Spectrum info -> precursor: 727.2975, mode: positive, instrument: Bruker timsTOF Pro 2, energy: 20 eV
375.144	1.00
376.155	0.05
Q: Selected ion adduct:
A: [2M+Na]+
Q: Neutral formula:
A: C19H20N4O3
Q: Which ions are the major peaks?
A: 375.144 C19H20N4NaO3+
Q: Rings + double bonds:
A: 12
